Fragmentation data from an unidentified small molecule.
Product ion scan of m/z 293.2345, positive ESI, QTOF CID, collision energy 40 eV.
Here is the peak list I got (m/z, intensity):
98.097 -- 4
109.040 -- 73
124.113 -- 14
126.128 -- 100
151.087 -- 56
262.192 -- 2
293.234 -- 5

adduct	[M+H]+
formula	C16H28N4O
groups	amide; tertiary amine; piperidine; pyrazole
smiles	Cc1cc(C(=O)NCC2(C)CCN(C)CC2)nn1C(C)C
